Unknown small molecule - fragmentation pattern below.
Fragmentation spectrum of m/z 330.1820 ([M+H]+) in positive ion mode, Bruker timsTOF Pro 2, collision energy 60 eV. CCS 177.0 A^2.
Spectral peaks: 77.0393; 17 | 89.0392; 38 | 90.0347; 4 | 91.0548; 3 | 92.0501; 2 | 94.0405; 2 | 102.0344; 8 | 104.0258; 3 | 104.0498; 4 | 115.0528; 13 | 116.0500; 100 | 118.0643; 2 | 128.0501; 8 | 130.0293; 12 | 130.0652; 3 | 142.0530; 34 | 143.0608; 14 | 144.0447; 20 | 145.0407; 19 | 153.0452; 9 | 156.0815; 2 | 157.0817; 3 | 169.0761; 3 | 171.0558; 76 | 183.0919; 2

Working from [M+H]+: M = 330.1820 - 1.0073 = 329.1747 Da.
For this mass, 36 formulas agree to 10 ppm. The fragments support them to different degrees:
C18H23N3O3 +2.4 ppm, 95%
C16H20FN7 -5.2 ppm, 63%
C12H24N7O2P +5.5 ppm, 54%
C11H20FN9O2 +7.1 ppm, 55%
C23H23NO -9.8 ppm, 56%
C16H20FN7 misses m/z 145.0407; C18H23N3O3 gets it as C8H5N2O+.
best_formula=C18H23N3O3 ppm_error=+2.4 rdbe=9
Breaking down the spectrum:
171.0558 C10H7N2O+, loss of C8H17NO2
153.0452 C10H5N2+, loss of C8H19NO3
145.0407 C8H5N2O+, loss of C10H19NO2
143.0608 C9H7N2+, loss of C9H17NO3
142.0530 C9H6N2+, loss of C9H18NO3
128.0501 C9H6N+, loss of C9H18N2O3
77.0393 C6H5+, loss of C12H19N3O3; phenyl
Assign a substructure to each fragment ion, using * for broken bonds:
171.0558 *C(=O)c1ccnn1-c1ccccc1
143.0608 *c1ccnn1-c1ccccc1
142.0530 *c1ccnn1-c1ccccc1
77.0393 *c1ccccc1
Solution: 6-(methoxymethyl)-2,2-dimethyl-4-(1-phenyl-1H-pyrazole-5-carbonyl)morpholine (C18H23N3O3), SMILES COCC1CN(C(=O)c2ccnn2-c2ccccc2)CC(C)(C)O1.
